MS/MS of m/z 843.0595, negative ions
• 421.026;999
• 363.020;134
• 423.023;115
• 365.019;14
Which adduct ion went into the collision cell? [2M-H]-
Which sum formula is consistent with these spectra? C18H15ClN2O6S
MS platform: Bruker timsTOF Pro 2
Energy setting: 20 eV
Collision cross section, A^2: 267.9
